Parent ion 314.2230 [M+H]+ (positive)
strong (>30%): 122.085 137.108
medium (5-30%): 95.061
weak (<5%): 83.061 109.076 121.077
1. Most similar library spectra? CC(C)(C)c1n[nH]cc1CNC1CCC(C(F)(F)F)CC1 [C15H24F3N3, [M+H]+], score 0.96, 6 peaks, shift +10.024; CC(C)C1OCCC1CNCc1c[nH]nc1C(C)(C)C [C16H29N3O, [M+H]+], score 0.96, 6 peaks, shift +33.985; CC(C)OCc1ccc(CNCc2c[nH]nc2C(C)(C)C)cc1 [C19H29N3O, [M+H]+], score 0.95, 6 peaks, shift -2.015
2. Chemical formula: C19H27N3O
3. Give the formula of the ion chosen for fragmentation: C19H28N3O+
4. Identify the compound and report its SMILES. CC(C)(C)c1n[nH]cc1CNCC1CCOC1c1ccccc1
5. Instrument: Bruker timsTOF Pro 2
6. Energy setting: 20/40/60 eV combined
7. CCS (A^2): 177.5
